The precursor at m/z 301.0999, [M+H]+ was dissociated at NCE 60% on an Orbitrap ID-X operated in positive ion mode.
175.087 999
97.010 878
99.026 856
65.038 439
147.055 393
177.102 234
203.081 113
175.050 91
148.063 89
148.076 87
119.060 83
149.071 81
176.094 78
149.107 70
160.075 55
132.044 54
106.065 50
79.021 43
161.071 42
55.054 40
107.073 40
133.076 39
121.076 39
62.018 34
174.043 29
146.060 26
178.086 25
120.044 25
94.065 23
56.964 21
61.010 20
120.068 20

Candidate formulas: C13H20ClF3S (0.0 ppm), C16H16N2O2S (-2.1 ppm), C7H18FN6O2PS (-2.5 ppm); 24 CHNOPSFCl formulas within 5 ppm. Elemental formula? C16H16N2O2S. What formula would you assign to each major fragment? 203.081 C11H11N2O2+, 177.102 C10H13N2O+, 175.087 C10H11N2O+, 175.050 C9H7N2O2+, 148.063 C8H8N2O+, 147.055 C8H7N2O+, 99.026 C5H7S+, 97.010 C5H5S+. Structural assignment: CCN1C(=O)Cc2cc(NC(=O)Cc3cccs3)ccc21.
